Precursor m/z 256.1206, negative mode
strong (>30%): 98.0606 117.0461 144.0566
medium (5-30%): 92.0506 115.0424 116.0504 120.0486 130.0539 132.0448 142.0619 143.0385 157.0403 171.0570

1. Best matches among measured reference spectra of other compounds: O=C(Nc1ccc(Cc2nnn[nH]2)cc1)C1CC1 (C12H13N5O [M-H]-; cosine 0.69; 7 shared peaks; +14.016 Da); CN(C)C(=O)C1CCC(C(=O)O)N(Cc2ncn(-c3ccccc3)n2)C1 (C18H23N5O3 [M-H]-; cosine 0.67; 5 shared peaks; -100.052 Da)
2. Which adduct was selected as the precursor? [M-H]-
3. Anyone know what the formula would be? C13H15N5O
4. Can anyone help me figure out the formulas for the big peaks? 144.0566 C8H6N3-, 115.0424 C8H5N-, 98.0606 C5H8NO-
5. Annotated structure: O=C(Nc1ccc(Cc2nnn[nH]2)cc1)C1CCC1
6. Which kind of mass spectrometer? Bruker timsTOF Pro 2
7. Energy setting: 60 eV
8. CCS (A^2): 171.4
